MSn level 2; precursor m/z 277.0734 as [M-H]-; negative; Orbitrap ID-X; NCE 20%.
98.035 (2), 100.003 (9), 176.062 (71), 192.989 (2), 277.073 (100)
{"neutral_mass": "278.0815", "candidate_formulas": "C8H15F4N2O2P (-0.2 ppm), C10H13F3N4S (-2.2 ppm), C8H16F2O8 (-2.3 ppm), C12H11FN4O3 (-3.0 ppm), C12H14ClF3N2 (+3.3 ppm); 19 CHNOPSFCl formulas within 5 ppm", "formula": "C12H11FN4O3", "precursor_ion": "C12H10FN4O3-", "fragments": "176.062 C9H7FN3-; 100.003 C3H2NO3-", "smiles": "Cc1nc(C(=O)NCC(=O)O)nn1-c1ccc(F)cc1"}
